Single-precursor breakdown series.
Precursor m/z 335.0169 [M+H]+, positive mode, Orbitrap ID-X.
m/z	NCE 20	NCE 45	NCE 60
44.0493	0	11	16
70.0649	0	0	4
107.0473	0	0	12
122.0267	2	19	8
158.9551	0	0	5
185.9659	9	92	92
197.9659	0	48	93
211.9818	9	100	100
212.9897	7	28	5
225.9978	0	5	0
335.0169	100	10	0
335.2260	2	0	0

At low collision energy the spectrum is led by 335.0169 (C10H16BrN4O2S+); at high energy, 211.9818 (C7H7BrN3+) takes over.
- From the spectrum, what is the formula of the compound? C10H15BrN4O2S
- Annotated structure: CN(CC1CN(c2ncc(Br)cn2)C1)S(C)(=O)=O
